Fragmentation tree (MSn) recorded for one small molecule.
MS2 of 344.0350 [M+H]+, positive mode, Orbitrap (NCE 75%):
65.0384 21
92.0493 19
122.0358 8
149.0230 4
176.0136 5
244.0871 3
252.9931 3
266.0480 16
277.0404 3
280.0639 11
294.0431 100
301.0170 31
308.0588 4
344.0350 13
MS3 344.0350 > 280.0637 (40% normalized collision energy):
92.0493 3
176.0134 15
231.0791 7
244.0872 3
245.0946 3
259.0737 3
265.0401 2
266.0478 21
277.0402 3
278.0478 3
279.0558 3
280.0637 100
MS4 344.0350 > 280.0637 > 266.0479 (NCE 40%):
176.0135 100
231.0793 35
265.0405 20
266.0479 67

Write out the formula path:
C17H12Cl2N3O+ -(CHClO)-> C16H11ClN3+ -(CH2)-> C15H9ClN3+
- Molecular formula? C17H11Cl2N3O
- Structure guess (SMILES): Cn1c(=O)c(-c2nc3ccccc3[nH]2)c(Cl)c2cc(Cl)ccc21
